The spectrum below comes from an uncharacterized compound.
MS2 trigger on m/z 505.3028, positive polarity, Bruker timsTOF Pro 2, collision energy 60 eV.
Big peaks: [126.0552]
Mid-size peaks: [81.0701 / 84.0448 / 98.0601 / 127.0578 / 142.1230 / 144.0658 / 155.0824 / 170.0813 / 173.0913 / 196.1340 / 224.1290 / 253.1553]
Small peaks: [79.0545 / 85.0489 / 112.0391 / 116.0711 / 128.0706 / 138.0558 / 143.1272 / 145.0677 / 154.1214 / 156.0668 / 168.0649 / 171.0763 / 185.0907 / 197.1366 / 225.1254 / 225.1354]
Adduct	[2M+H]+
Neutral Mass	252.1474
Precursor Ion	C26H41N4O6+
Fragments	224.1290 C12H18NO3+; 196.1340 C11H18NO2+; 170.0813 C8H12NO3+; 155.0824 C7H11N2O2+; 144.0658 C6H10NO3+; 142.1230 C8H16NO+; 126.0552 C6H8NO2+; 98.0601 C5H8NO+
Formula	C13H20N2O3
Rdbe	5
Groups	amide, lactam, morpholine
Smiles	O=C1CC(C(=O)N2CCOCC2C2CCC2)CN1
